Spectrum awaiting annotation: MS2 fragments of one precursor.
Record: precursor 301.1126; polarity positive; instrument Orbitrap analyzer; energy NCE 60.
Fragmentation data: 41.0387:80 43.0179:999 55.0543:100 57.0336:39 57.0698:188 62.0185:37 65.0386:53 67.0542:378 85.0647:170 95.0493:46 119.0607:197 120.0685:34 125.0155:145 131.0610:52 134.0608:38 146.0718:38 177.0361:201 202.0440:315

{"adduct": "[M+H]+", "precursor_ion": "C15H17N4OS+", "formula": "C15H16N4OS", "groups": "aniline nitrogen, nitrile, thioether, benzene ring, pyrimidine", "smiles": "S(CC#N)c1nc(NCC2CCCO2)c2ccccc2n1"}
